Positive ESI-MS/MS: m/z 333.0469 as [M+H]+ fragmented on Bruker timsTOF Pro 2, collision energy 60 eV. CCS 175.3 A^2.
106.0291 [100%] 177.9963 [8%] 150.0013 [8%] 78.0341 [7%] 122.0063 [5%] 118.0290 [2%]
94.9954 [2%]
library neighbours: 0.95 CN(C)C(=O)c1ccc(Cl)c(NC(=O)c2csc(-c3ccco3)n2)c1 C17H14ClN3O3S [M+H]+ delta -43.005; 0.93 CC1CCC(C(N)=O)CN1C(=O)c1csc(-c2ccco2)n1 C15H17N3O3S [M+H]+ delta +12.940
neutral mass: 332.0386
candidate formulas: C13H8N4O7 (+1.0 ppm), C16H13ClN2O2S (+3.0 ppm), C8H9ClF4N6O2 (-4.6 ppm), C17H8N4O2S (+8.5 ppm); 109 CHNOPSFCl formulas within 10 ppm
formula: C16H13ClN2O2S
smiles: Cc1ccc(N(C)C(=O)c2csc(-c3ccco3)n2)cc1Cl
